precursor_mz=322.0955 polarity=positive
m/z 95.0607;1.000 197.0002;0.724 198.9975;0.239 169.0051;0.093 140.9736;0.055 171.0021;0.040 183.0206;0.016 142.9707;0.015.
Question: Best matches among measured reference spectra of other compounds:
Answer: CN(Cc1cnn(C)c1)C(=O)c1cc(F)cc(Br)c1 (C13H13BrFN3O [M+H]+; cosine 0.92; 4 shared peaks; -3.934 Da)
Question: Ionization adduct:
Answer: [M+H]+
Question: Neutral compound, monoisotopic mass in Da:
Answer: 321.0880
Question: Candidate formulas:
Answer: C15H16ClN3O3 (+0.6 ppm), C14H16N3O4P (+1.2 ppm), C12H20ClN3O3S (-9.9 ppm); 66 CHNOPSFCl formulas within 10 ppm
Question: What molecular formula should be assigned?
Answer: C15H16ClN3O3
Question: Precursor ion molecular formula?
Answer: C15H17ClN3O3+
Question: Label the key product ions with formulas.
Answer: 197.0002 C9H6ClO3+; 169.0051 C8H6ClO2+; 140.9736 C6H2ClO2+; 95.0607 C5H7N2+
Question: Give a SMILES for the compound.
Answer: CN(Cc1cnn(C)c1)C(=O)c1cc(Cl)c2c(c1)OCCO2
Question: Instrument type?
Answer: Bruker timsTOF Pro 2
Question: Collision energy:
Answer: 40 eV
Question: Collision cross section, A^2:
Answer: 175.7
